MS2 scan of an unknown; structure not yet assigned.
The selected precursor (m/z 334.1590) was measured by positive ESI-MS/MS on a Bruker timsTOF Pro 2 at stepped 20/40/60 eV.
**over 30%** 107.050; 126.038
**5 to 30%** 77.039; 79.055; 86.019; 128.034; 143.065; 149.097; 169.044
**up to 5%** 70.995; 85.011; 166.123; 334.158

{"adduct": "[M+H]+", "formula": "C17H23N3O2S", "smiles": "Cc1nc(CNC(=O)NCc2ccccc2OC(C)C)sc1C", "name": "3-[(4,5-dimethyl-1,3-thiazol-2-yl)methyl]-1-{[2-(propan-2-yloxy)phenyl]methyl}urea"}
